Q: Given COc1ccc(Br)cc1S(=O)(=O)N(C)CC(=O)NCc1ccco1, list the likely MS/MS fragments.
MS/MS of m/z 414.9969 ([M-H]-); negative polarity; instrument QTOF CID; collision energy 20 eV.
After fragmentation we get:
> [78.918]=30
> [150.055]=18
> [170.949]=10
> [184.959]=10
> [199.971]=24
> [234.907]=100
> [238.980]=25
> [238.984]=10
> [248.923]=51
> [271.008]=36
> [271.011]=13
> [319.011]=44
> [414.997]=21
